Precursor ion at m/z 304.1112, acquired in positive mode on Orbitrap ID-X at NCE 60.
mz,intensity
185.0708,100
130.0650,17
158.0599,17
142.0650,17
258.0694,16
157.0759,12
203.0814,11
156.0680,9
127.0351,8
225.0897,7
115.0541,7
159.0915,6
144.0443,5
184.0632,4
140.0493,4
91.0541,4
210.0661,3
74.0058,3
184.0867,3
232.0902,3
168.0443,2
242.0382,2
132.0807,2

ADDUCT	[M+H]+
FORMULA	C15H17N3O2S
GROUPS	ester, aniline nitrogen, thioether, benzene ring, pyrimidine
SMILES	c1ccc(Nc2nc(SC)ncc2C(=O)OCC)c(C)c1
